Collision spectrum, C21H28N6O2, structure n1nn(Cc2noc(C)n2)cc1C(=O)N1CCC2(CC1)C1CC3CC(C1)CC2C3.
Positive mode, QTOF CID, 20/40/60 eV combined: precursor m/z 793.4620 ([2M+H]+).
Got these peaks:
strong (>30%): 397.236
medium (5-30%): 204.176 166.062
weak (<5%): 369.230 204.140 285.197
CCS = 288.5
